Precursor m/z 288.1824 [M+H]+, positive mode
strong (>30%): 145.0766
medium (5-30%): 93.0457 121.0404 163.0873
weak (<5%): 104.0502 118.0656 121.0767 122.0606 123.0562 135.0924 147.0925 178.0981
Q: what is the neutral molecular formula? C15H21N5O
Putative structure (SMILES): c1(NC(C)C)ncccc1C(=O)N(C)CCn1cccn1
MS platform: Bruker timsTOF Pro 2
Collision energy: 40 eV
CCS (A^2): 163.1
